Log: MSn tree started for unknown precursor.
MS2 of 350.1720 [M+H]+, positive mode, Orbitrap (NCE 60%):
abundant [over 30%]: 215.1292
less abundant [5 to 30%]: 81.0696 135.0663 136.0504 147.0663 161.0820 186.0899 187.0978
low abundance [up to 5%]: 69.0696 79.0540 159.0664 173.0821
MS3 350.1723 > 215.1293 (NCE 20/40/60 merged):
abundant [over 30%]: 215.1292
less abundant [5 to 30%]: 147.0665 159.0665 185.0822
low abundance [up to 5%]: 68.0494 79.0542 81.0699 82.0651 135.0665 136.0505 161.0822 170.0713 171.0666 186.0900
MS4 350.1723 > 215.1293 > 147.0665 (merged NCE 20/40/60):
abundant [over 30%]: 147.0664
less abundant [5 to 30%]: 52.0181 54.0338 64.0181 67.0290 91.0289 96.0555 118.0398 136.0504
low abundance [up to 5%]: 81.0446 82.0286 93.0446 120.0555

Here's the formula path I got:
C18H20N7O+ -(C6H5N3O)-> C12H15N4+ -(C5H8)-> C7H7N4+
Q: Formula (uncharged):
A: C18H19N7O
Q: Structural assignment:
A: c1cn2nc(OCC3CCN(c4ccn5nccc5n4)CC3)ccc2n1
